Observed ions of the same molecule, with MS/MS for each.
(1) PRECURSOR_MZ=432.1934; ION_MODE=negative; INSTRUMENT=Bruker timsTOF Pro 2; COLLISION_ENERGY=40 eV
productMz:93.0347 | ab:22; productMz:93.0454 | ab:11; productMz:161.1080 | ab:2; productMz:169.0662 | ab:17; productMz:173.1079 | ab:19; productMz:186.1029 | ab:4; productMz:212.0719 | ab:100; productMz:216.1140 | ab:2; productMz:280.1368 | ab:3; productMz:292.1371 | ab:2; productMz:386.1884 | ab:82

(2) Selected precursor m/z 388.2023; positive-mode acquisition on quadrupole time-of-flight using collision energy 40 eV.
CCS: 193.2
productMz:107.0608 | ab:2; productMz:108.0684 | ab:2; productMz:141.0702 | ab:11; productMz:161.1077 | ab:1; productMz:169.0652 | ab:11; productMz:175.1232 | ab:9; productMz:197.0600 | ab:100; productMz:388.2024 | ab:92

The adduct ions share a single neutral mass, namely 387.1952 from 432.1934 as [M+HCOO]-; 387.1950 from 388.2023 as [M+H]+.
{"formula": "C24H25N3O2", "fragments": "from the [M+HCOO]- precursor, 386.1884 C24H24N3O2-, 212.0719 C13H10NO2-, 173.1079 C11H13N2-, 169.0662 C12H9O-, 93.0347 C6H5O-", "smiles": "c1(Oc2ccccc2)cccc(C(=O)NCC2CCN(c3ccncc3)CC2)c1", "name": "3-phenoxy-N-{[1-(pyridin-4-yl)piperidin-4-yl]methyl}benzamide"}
